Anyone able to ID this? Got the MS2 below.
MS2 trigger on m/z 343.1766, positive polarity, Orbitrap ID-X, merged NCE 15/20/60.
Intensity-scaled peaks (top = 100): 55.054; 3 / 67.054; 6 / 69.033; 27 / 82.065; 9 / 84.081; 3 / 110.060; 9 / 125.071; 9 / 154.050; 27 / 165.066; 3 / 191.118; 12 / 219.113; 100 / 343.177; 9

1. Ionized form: [M+H]+
2. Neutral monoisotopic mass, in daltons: 342.1692
3. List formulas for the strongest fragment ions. 219.113 C12H15N2O2+; 191.118 C11H15N2O+; 125.071 C6H9N2O+; 110.060 C6H8NO+; 82.065 C5H8N+; 69.033 C4H5O+; 67.054 C5H7+
4. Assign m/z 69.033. C4H5O+
5. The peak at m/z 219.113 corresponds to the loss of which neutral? C6H8N2O
6. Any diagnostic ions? 84.081 = tetrahydropyridinium (piperidine type)
7. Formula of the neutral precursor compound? C18H22N4O3
8. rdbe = 10
9. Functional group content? amide, piperidine, pyrimidine
10. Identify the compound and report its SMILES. Cc1cc(C)nc(OC2CCCN(C(=O)c3cc(C4CC4)on3)C2)n1
